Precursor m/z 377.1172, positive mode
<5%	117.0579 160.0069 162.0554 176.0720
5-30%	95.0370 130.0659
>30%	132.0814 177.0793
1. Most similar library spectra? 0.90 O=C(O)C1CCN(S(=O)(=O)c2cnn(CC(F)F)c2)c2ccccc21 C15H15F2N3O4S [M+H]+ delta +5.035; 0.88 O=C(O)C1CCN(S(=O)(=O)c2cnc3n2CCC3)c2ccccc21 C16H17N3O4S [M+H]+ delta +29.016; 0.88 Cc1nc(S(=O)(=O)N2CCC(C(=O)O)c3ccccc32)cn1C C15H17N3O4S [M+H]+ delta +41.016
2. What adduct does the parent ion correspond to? [M+H]+
3. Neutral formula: C18H20N2O5S
4. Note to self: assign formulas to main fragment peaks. 177.0793 C10H11NO2+; 160.0069 C5H6NO3S+; 132.0814 C9H10N+; 130.0659 C9H8N+; 95.0370 C5H5NO+
5. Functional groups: carboxylic acid; aniline nitrogen; sulfonamide; benzene ring; pyridine
6. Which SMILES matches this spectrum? CC(C)Oc1ccc(S(=O)(=O)N2CCC(C(=O)O)c3ccccc32)cn1
7. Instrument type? Bruker timsTOF Pro 2
8. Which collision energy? 40 eV
9. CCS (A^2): 180.6
